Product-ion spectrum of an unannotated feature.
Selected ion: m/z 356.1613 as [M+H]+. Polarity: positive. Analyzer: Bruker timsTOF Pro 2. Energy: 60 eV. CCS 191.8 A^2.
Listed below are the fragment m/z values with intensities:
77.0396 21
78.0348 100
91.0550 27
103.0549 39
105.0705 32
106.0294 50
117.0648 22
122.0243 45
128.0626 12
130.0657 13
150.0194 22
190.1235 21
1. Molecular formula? C19H21N3O4
2. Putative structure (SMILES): O=C(NC(CN1CCOCC1)c1ccccc1)c1ccc(C(=O)O)nc1
